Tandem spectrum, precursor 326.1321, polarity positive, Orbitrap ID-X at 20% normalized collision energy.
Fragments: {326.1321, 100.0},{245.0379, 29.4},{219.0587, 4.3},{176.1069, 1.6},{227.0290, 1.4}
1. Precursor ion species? [M+H]+
2. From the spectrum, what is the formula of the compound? C18H19N3OS
3. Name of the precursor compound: 3-METHYL-1-[3-(THIOPHEN-3-YL)IMIDAZO[1,2-A]PYRIDINE-2-CARBONYL]PIPERIDINE
4. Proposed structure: CC1CCCN(C(=O)c2nc3ccccn3c2-c2ccsc2)C1
